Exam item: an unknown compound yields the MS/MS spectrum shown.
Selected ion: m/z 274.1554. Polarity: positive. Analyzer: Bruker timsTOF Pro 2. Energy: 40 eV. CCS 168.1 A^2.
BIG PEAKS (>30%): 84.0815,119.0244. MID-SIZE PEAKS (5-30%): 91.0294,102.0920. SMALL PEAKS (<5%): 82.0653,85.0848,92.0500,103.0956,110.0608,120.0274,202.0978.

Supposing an [M+H]+ ion, M works out to 274.1554 - 1.0073 = 273.1481 Da.
Taking C15H19N3O2 from the 12 candidates at 10 ppm (+1.5 ppm error, RDBE 8).
With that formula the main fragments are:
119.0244 C6H3N2O+, loss of C9H17NO
102.0920 C5H12NO+, loss of C10H8N2O
91.0294 C5H3N2+, loss of C10H17NO2
84.0815 C5H10N+, loss of C10H10N2O2; tetrahydropyridinium (piperidine type)
Explained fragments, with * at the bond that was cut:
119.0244 *C(=O)c1c[nH]c(C#N)c1
102.0920 *OC1CCCN(*)C1
91.0294 *c1c[nH]c(C#N)c1
84.0815 *C1CCCN(*)C1
Everything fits 4-[3-(cyclopropylmethoxy)piperidine-1-carbonyl]-1H-pyrrole-2-carbonitrile, C15H19N3O2, SMILES N#Cc1cc(C(=O)N2CCCC(OCC3CC3)C2)c[nH]1.
